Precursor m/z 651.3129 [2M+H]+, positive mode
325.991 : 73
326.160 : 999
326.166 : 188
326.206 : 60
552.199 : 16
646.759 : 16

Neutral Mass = 325.1539
Formula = C17H19N5O2
Precursor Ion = C34H39N10O4+
Fragments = 326.160 C17H20N5O2+
Instrument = Bruker timsTOF Pro 2
Collision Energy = 20 eV
Ccs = 267.0
